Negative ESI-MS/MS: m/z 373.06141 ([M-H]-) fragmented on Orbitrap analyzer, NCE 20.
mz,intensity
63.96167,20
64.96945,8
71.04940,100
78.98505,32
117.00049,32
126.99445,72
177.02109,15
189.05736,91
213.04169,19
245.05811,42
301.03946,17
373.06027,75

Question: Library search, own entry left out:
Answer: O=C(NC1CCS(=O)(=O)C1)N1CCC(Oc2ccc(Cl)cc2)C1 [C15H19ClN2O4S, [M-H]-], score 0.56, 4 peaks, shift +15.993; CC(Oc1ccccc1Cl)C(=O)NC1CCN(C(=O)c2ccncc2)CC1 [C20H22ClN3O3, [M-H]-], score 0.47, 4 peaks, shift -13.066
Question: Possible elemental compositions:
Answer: C16H20ClO6P (+0.2 ppm), C10H20Cl2N6O3S (-2.1 ppm), C15H19ClN2O5S (-4.4 ppm); 90 CHNOPSFCl formulas within 5 ppm
Question: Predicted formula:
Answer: C15H19ClN2O5S
Question: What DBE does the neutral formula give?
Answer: 7
Question: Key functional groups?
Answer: amide, sulfone, benzene ring, aryl chloride
Question: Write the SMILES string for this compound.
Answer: c1(OC(C)C(=O)NNC(=O)CC2CCS(=O)(=O)C2)ccc(Cl)cc1
